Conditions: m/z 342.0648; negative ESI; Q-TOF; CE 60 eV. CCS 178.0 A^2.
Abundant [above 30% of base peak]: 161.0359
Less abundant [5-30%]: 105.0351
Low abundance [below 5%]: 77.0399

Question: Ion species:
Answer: [M-H]-
Question: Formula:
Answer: C17H14ClN3O3
Question: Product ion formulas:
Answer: 161.0359 C8H5N2O2-; 105.0351 C7H5O-; 77.0399 C6H5-
Question: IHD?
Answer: 12
Question: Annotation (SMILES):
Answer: O=C(CCn1[nH]c(=O)c2ccccc2c1=O)Nc1cccc(Cl)c1
